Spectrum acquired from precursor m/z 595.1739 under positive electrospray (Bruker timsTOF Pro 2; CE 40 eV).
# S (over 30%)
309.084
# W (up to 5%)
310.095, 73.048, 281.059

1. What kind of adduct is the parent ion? [2M+Na]+
2. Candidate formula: C13H13F3N2O2
3. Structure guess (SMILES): NC(=O)C1CC(F)CN1C(=O)Cc1ccc(F)cc1F
